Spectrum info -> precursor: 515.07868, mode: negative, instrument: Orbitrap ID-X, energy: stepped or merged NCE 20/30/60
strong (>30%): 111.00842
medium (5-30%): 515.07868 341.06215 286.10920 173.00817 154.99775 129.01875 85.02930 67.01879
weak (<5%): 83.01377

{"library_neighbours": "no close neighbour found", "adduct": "[M-H]-", "formula": "C20H23BCl2N2O9", "fragments": "129.01875 C5H5O4-, 111.00842 C5H3O3-, 85.02930 C4H5O2-, 83.01377 C4H3O2-, 67.01879 C4H3O-", "smiles": "CC(C)CC(NC(=O)CNC(=O)c1cc(Cl)ccc1Cl)B1OC(=O)C(CC(=O)O)(CC(=O)O)O1", "name": "Ixazomib"}
